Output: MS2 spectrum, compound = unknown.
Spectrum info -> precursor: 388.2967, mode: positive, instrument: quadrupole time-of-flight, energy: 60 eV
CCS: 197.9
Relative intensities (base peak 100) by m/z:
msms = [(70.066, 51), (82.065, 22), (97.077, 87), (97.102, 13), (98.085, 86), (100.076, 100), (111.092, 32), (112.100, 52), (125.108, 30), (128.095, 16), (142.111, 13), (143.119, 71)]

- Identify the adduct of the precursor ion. [M+H]+
- What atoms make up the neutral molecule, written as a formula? C23H37N3O2
- Tentative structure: CCc1ccccc1NC(=O)CN1CCN(CCOC2CCCCC2C)CC1
